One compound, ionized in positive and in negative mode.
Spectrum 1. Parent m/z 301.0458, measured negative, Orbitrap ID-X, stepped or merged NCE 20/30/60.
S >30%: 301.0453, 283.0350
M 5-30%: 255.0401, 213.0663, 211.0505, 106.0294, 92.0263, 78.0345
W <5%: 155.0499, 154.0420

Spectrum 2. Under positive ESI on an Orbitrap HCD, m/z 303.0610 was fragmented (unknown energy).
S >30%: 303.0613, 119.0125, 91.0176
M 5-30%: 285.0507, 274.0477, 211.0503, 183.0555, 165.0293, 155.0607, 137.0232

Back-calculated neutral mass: 302.0531 from 301.0458 as [M-H]-, 302.0537 from 303.0610 as [M+H]+.
Question: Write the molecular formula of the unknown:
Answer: C14H10N2O6
Question: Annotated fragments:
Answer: from the [M-H]- precursor, 283.0350 C14H7N2O5-; 255.0401 C13H7N2O4-; 213.0663 C12H9N2O2-; 211.0505 C12H7N2O2-; 106.0294 C6H4NO-
Question: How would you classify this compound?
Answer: Azobenzenes
Question: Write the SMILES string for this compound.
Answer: O=C(O)c1cc(N=Nc2ccc(O)c(C(=O)O)c2)ccc1O
Question: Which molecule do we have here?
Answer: Olsalazine
